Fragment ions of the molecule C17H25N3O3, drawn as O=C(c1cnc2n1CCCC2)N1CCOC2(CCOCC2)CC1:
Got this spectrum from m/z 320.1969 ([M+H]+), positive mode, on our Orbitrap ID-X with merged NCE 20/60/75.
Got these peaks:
320.1970	100
149.0710	18
167.0816	16
123.0917	15
290.1867	14
122.0838	13
56.0495	12
100.0393	8
